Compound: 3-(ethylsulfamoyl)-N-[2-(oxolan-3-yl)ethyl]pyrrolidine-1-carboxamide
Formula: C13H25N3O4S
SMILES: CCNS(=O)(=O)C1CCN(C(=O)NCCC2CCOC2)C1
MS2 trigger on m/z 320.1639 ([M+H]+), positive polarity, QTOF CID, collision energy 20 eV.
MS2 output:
179.086  100 (C6H15N2O2S+)
320.164  39 (C13H26N3O4S+)
142.087  28 (C7H12NO2+)
275.106  11 (C11H19N2O4S+)
205.065  9 (C7H13N2O3S+)
99.081  6 (C6H11O+)
CCS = 170.0
